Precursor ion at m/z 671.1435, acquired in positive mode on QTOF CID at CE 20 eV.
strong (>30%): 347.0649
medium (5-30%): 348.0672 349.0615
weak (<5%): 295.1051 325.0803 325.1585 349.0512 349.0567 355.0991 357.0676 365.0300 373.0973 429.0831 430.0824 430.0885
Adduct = [2M+Na]+
Formula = C12H15F3N2O3S
